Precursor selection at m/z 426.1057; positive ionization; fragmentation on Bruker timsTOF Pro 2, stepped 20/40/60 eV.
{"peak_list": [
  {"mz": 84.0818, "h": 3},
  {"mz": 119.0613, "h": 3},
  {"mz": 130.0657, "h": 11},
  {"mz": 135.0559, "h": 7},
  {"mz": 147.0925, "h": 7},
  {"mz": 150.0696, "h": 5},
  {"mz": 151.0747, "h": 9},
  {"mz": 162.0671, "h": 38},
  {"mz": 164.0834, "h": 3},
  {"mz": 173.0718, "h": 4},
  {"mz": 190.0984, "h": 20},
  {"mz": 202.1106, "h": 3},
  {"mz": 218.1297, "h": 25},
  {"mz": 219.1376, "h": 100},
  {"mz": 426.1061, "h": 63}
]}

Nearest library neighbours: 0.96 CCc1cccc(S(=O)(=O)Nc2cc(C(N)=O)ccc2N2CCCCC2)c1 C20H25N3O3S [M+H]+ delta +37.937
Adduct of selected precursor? [M+H]+
Monoisotopic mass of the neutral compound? 425.0976
Formula: C19H21ClFN3O3S
Calculated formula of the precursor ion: C19H22ClFN3O3S+
SMILES: Cc1cc(S(=O)(=O)Nc2cc(C(N)=O)ccc2N2CCCCC2)c(Cl)cc1F
